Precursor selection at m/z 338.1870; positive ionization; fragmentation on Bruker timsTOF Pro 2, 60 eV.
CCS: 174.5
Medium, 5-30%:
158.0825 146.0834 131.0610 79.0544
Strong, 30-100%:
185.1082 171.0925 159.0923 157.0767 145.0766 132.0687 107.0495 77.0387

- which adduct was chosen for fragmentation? [M+H]+
- Molecular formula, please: C20H23N3O2
- Assign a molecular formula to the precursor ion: C20H24N3O2+
- Peak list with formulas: 157.0767 C10H9N2+, 132.0687 C8H8N2+, 77.0387 C6H5+
- List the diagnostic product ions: 77.0387 = phenyl
- Structure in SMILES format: CC(=O)NCCc1nc2ccccc2n1CCCOc1ccccc1
- What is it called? N-{2-[1-(3-phenoxypropyl)-1H-1,3-benzodiazol-2-yl]ethyl}acetamide
